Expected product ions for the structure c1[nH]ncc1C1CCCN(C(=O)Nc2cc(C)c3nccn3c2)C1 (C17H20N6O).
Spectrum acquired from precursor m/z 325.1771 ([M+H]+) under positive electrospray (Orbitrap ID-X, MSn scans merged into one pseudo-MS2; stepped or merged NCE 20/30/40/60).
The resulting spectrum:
-----
(51.0229, 24) <C4H3+>
(63.0229, 49) <C5H3+>
(78.0338, 125) <C5H4N+>
(90.0338, 27) <C6H4N+>
(96.0444, 28) <C5H6NO+>
(105.0447, 127) <C6H5N2+>
(119.0604, 26) <C7H7N2+>
(131.0478, 24) <C7H5N3+>
(131.0603, 32) <C8H7N2+>
(132.0682, 27) <C8H8N2+>
(133.0396, 37) <C7H5N2O+>
(151.0501, 90)
(159.0427, 30) <C8H5N3O+>
(173.0585, 33) <C9H7N3O+>
(174.0662, 999) <C9H8N3O+>
(325.1777, 72) <C17H21N6O+>
-----
